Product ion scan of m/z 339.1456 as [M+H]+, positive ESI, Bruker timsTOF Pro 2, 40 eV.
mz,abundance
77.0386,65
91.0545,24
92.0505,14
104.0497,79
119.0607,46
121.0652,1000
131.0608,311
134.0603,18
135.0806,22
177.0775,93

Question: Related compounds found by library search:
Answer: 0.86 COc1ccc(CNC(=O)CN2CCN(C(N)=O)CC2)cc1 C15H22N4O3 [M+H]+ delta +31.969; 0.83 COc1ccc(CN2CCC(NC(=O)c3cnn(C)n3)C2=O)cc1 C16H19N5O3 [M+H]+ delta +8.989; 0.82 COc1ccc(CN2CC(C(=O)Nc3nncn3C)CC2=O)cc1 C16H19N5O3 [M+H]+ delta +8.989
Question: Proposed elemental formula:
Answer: C18H18N4O3
Question: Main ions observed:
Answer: 177.0775 C8H9N4O+, 121.0652 C8H9O+, 77.0386 C6H5+
Question: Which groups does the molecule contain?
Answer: ester; methoxy; benzene ring
Question: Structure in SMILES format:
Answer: C(CC(=O)OCc1nnnn1-c1ccccc1)c1ccc(OC)cc1
